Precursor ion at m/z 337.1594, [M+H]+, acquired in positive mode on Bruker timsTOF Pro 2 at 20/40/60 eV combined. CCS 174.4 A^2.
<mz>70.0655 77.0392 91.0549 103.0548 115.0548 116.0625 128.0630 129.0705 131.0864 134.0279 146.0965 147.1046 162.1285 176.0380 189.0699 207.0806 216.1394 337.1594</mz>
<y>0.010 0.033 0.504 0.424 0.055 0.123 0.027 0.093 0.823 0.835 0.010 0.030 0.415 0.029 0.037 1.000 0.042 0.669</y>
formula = C17H24N2O3S
smiles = CN(CC1(c2ccccc2)CC1)C(=O)CCN1CCCS1(=O)=O
